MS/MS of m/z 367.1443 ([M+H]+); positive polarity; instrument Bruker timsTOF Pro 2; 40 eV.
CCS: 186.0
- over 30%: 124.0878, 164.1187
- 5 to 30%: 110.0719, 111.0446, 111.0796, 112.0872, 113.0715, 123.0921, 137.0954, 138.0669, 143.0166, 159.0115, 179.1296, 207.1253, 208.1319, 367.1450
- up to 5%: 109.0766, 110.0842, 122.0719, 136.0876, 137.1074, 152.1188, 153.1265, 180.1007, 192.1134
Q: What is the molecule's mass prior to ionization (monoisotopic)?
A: 366.1362
Q: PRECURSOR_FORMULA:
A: C16H23N4O4S+
Q: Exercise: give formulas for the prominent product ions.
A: 207.1253 C10H15N4O+, 164.1187 C9H14N3+, 124.0878 C6H10N3+
Q: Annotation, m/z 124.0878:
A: C6H10N3+
Q: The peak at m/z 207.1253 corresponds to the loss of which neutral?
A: C6H8O3S
Q: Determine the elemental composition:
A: C16H22N4O4S
Q: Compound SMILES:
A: n1(C)nc(C)cc1N1CCCC(NS(=O)(=O)c2cc(C)oc2C)C1=O
